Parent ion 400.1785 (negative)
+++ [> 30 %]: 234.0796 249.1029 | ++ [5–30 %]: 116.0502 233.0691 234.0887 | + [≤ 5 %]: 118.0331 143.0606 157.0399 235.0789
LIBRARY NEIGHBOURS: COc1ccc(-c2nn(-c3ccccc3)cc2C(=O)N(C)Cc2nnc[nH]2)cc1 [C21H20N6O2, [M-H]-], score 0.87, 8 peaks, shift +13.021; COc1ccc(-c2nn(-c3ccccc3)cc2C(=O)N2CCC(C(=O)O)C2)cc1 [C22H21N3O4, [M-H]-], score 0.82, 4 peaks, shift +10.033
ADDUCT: [M-H]-
CANDIDATE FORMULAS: C23H23N5O2 (+1.5 ppm), C14H29ClFN5O5 (+4.1 ppm), C18H31F4NS2 (+5.9 ppm), C17H27F4NO5 (+8.1 ppm); 82 CHNOPSFCl formulas within 10 ppm
FORMULA: C23H23N5O2
SMILES: COc1ccc(-c2nn(-c3ccccc3)cc2C(=O)NCCCn2ccnc2)cc1
INSTRUMENT: Bruker timsTOF Pro 2
COLLISION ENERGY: 40 eV
CCS: 209.2
